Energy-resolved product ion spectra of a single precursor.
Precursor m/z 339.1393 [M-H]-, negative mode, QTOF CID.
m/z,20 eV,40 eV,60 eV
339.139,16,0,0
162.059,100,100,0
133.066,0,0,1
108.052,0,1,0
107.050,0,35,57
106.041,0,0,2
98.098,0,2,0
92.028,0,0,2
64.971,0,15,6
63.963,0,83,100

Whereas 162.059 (C6H12NO2S-) is the most intense fragment under gentle conditions, 63.963 (O2S-) prevails under harsh ones.
{"formula": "C16H24N2O4S", "smiles": "c1(OCCNC(=O)N2CCC(C)S(=O)(=O)CC2)cccc(C)c1"}
